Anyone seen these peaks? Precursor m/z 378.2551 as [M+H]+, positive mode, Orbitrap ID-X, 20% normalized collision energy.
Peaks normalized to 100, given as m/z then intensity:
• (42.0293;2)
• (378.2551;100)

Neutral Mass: 377.2479
Formula: C21H32FN3O2
Precursor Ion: C21H33FN3O2+
Rdbe: 7
Smiles: CC(Oc1cccc(F)c1)C(=O)N1CCC(N2CCN(C(C)C)CC2)CC1
